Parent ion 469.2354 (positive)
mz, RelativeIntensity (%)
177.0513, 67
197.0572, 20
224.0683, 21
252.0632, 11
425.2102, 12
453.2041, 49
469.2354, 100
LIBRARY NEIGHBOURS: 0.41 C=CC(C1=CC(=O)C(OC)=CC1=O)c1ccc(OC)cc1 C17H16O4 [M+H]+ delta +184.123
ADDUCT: [M+H]+
FORMULA: C27H28N6O2
PRECURSOR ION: C27H29N6O2+
GROUPS: methoxy, tertiary amine, aniline nitrogen, benzene ring, piperazine, imidazole
SMILES: COc1ccc(-c2nc3ccc(-c4nc5ccc(N6CCN(C)CC6)cc5[nH]4)cc3[nH]2)cc1OC
INSTRUMENT: Orbitrap ID-X
COLLISION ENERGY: stepped or merged NCE 20/60
